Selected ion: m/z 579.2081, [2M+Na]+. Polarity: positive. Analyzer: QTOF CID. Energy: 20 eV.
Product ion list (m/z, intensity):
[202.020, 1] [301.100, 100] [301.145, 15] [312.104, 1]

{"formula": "C14H18N2O2S"}
